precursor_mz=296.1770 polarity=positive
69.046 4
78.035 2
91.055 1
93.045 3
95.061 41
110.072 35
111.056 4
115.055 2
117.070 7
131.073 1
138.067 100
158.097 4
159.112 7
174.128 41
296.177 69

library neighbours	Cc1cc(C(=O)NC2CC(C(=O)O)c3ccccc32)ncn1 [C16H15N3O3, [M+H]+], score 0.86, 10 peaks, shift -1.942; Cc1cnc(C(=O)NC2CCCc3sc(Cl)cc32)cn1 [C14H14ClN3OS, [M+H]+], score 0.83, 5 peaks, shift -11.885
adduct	[M+H]+
formula	C18H21N3O
fragments	174.128 C12H16N+, 138.067 C6H8N3O+, 117.070 C9H9+, 110.072 C5H8N3+, 95.061 C5H7N2+
smiles	Cc1nccc(C(=O)NC2CCc3ccc(C(C)C)cc32)n1
instrument	Bruker timsTOF Pro 2
collision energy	20/40/60 eV combined
